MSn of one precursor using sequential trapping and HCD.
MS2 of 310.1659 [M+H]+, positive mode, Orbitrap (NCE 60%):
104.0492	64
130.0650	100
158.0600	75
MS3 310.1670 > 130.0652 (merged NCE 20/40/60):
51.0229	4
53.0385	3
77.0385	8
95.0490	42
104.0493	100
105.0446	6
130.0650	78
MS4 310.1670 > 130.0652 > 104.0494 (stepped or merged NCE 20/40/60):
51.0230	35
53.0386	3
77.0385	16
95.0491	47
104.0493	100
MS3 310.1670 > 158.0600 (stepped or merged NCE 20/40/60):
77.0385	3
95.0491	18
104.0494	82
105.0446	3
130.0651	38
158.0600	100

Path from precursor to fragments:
C17H20N5O+ -(C8H12N4O)-> C9H8N+ -(C2H2)-> C7H6N+
C17H20N5O+ -(C7H12N4)-> C10H8NO+
What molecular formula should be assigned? C17H19N5O
Deduced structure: c1ccc(-c2ncc(CN3CCCC(n4cncn4)C3)o2)cc1
